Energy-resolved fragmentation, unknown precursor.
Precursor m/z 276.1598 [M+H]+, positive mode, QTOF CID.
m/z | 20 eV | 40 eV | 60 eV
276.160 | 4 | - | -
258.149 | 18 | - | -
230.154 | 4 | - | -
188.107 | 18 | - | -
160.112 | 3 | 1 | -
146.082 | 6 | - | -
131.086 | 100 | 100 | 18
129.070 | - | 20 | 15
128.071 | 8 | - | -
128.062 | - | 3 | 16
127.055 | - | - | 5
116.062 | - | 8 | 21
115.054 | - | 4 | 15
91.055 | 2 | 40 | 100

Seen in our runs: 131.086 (C10H11+) tops the low-energy scan, 91.055 (C7H7+) tops the high-energy scan.
FORMULA: C16H21NO3
SMILES: CN(CC1CCc2ccccc21)C(=O)C(C)(C)C(=O)O
